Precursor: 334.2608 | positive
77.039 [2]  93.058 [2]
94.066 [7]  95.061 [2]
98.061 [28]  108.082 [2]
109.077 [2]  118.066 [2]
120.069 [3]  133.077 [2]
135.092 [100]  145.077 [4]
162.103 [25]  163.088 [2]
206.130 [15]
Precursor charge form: [M+H]+
Formulas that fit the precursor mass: C15H32FN5O2 (-1.4 ppm), C18H31N5O (+2.0 ppm), C17H36ClN3O (-3.5 ppm); 7 CHNOPSFCl formulas within 10 ppm
Elemental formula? C18H31N5O
Which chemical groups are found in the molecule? amide, tertiary amine, piperazine, pyrazole
Structure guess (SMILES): CN1CCN(CCNC(=O)C2CCc3cnn(C)c3C2)CC1(C)C
Give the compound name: 1-methyl-N-[2-(3,3,4-trimethylpiperazin-1-yl)ethyl]-4,5,6,7-tetrahydro-1H-indazole-6-carboxamide
Which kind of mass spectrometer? Bruker timsTOF Pro 2
Which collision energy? 60 eV
CCS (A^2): 177.5
